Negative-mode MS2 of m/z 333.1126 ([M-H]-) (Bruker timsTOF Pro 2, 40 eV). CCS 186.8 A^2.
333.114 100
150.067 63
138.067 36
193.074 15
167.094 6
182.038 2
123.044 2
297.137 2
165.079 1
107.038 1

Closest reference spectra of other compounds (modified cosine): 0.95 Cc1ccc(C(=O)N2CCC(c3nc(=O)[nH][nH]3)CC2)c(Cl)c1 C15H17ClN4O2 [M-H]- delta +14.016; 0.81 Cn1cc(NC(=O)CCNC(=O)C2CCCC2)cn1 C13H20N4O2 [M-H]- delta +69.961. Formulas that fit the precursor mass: C16H19ClN4O2 (+0.7 ppm), C14H20F6S (+2.7 ppm), C16H21F3O2S (-4.7 ppm), C9H15F5N6O2 (+6.6 ppm), C11H19FN6O3S (-7.4 ppm); 75 CHNOPSFCl formulas within 10 ppm. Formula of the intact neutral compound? C16H19ClN4O2. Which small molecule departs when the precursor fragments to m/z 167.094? C9H7ClO. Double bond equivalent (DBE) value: 9. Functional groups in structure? amide, benzene ring, piperidine, aryl chloride. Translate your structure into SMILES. Cc1cc(Cl)c(C(=O)N2CCC(c3nc(=O)[nH][nH]3)CC2)cc1C. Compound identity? 5-[1-(2-chloro-4,5-dimethylbenzoyl)piperidin-4-yl]-2,3-dihydro-1H-1,2,4-triazol-3-one.
